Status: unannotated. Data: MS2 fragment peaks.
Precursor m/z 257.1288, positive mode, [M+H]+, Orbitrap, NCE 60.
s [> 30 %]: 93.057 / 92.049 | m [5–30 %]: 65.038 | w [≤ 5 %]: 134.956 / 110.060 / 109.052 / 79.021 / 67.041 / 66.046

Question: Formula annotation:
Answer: C15H16N2O2
Question: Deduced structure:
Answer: C(Oc1cccc(NC(=O)CC)c1)c1cccnc1
